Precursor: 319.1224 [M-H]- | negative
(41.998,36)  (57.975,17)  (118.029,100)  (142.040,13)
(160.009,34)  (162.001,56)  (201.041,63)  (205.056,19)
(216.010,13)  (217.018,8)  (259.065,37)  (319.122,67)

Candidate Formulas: C16H21N2O3P (+2.2 ppm), C15H20N4O2S (-3.2 ppm), C11H22F2O8 (+4.4 ppm), C13H19F3N4S (+4.4 ppm); 25 CHNOPSFCl formulas within 5 ppm
Formula: C15H20N4O2S
Diagnostic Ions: 41.998 = cyanate
Groups: aniline nitrogen, thioether, benzene ring
Smiles: CCCSc1n[nH]c(=O)nc1Nc1ccccc1OC(C)C
Name: 5-(2-isopropoxyanilino)-6-(propylsulfanyl)-1,2,4-triazin-3(2H)-one
Instrument: Orbitrap ID-X, MSn scans merged into one pseudo-MS2
Collision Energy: stepped or merged NCE 20/30/40/60
